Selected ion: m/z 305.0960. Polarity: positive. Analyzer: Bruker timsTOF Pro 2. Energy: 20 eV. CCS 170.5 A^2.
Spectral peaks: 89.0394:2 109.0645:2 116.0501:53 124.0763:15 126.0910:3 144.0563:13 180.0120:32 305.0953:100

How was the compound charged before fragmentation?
[M+H-H2O]+
Calculate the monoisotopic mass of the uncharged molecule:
322.0987
Neutral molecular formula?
C15H18N2O4S
Annotate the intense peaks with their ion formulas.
180.0120 C8H6NO2S+, 124.0763 C7H10NO+, 116.0501 C8H6N+
Translate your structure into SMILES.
C(CC1CCCN1S(=O)(=O)c1cc(C#N)ccc1C)C(=O)O
